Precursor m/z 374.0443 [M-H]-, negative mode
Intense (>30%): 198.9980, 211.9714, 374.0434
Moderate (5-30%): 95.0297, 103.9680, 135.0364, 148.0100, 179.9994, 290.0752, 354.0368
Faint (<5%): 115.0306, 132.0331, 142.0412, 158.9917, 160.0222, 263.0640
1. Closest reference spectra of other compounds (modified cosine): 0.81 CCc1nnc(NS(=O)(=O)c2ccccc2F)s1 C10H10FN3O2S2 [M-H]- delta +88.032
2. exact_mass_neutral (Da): 375.0511
3. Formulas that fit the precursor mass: C9H16ClF2N7OS2 (+0.4 ppm), C17H14FN3O2S2 (+1.1 ppm), C13H15F5NO2PS (+9.2 ppm), C22H14FNS2 (-9.6 ppm), C15H16Cl2FN3O3 (-9.9 ppm); 162 CHNOPSFCl formulas within 10 ppm
4. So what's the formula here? C17H14FN3O2S2
5. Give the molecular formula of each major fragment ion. 354.0368 C17H12N3O2S2-, 158.9917 C6H4FO2S-, 95.0297 C6H4F-
6. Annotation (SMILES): O=S(=O)(Nc1nnc(C2(c3ccccc3)CC2)s1)c1ccccc1F
7. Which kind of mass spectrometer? Bruker timsTOF Pro 2
8. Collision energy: 20/40/60 eV combined
9. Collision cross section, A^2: 186.4
